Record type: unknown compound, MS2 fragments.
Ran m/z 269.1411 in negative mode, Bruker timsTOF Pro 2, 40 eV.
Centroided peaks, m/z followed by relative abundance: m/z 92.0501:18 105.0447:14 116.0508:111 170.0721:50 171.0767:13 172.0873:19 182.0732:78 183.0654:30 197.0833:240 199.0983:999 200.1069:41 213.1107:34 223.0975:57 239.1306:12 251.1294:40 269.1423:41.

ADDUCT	[M-H]-
FORMULA	C15H18N4O
SMILES	c1ccccc1Nc1cc(N2CCCC(O)C2)ncn1
